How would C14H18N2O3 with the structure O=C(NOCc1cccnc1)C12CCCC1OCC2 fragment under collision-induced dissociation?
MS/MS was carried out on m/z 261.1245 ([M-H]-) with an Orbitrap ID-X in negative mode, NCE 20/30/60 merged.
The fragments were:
over 30%:
108.045 261.125
5 to 30%:
41.998 169.074
